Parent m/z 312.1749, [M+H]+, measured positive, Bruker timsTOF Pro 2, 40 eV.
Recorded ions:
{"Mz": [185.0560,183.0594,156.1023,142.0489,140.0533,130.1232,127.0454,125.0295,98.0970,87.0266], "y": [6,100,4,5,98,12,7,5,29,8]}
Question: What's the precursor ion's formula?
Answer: C15H26N3O2S+
Question: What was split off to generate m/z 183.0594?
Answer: C7H15NO
Question: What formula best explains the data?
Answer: C15H25N3O2S
Question: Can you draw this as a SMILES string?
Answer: C(=O)(NCCc1ncc(CC)s1)N1CCC(C)C(OC)C1
